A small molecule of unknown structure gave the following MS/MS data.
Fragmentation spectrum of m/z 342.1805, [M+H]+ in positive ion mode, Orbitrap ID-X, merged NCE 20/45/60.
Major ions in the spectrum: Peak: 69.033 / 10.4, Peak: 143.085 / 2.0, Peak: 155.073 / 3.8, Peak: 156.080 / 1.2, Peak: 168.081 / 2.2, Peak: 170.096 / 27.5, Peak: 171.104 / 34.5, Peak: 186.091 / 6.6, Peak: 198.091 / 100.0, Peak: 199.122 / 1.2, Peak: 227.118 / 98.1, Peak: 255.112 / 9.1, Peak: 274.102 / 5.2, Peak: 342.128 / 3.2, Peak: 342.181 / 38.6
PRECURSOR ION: C19H24N3O3+
FRAGMENTS: 227.118 C14H15N2O+; 198.091 C13H12NO+; 171.104 C12H13N+
FORMULA: C19H23N3O3
RDBE: 10
SMILES: CCc1nc2ccccc2c(C(=O)NCC(=O)N2CCOCC2)c1C
